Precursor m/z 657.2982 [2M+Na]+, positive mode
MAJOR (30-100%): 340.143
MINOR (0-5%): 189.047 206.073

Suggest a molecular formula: C17H20FN3O2. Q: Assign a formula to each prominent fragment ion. 340.143 C17H20FN3NaO2+. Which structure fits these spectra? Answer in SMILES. O=C(NC1CCC(CO)CC1)c1ccn(-c2ccc(F)cc2)n1. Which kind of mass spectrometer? Bruker timsTOF Pro 2. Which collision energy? 60 eV. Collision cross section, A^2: 260.8.
